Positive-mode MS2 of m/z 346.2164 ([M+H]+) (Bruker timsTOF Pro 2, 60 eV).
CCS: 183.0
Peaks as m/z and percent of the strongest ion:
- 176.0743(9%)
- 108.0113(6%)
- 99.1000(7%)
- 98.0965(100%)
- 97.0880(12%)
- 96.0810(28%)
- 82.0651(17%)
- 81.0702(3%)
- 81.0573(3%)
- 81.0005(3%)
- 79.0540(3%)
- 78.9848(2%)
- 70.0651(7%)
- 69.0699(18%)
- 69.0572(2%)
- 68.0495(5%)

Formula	C16H31N3O3S
Smiles	CC1CN(S(C)(=O)=O)CCC1NC(=O)NC1CCCCCCC1
